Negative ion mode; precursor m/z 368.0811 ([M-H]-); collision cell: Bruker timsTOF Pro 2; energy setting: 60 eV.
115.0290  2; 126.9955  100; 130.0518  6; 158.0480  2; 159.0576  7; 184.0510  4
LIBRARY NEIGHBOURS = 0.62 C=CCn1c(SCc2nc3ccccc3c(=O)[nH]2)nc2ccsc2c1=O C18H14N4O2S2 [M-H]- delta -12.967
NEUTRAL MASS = 369.0880
CANDIDATE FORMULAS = C19H16ClN3O3 (+1.0 ppm), C9H16F5N5O3S (-2.8 ppm), C20H19NO2S2 (+7.2 ppm); 128 CHNOPSFCl formulas within 10 ppm
FORMULA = C19H16ClN3O3
NAME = 3-[3-(2-chlorophenoxy)azetidine-1-carbonyl]-7-methyl-1,8-naphthyridin-4-ol
SMILES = Cc1ccc2c(O)c(C(=O)N3CC(Oc4ccccc4Cl)C3)cnc2n1
